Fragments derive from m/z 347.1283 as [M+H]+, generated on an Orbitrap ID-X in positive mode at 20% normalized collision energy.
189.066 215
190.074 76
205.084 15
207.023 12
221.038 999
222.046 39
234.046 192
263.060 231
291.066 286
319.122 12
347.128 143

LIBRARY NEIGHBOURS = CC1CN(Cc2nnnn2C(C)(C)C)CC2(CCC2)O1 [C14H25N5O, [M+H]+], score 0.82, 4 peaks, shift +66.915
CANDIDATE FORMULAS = C15H18N6O2S (-0.5 ppm), C13H20FN4O4P (+1.2 ppm), C13H24ClFO7 (+4.5 ppm); 41 CHNOPSFCl formulas within 5 ppm
FORMULA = C15H18N6O2S
FRAGMENTS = 291.066 C11H11N6O2S+; 221.038 C10H9N2O2S+; 189.066 C10H9N2O2+
SMILES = COC(=O)c1cccn2cc(CSc3nnnn3C(C)(C)C)nc12
